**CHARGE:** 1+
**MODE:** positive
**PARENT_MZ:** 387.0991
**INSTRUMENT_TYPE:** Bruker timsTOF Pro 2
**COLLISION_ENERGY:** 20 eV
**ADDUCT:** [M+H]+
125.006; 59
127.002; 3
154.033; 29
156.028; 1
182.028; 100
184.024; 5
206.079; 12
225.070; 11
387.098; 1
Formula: C17H17F3N2O3S
Groups: amide, benzene ring, thiophene, trifluoromethyl
Smiles: Cc1ccc(C(=O)NCC(=O)NCCOc2ccc(C(F)(F)F)cc2)s1
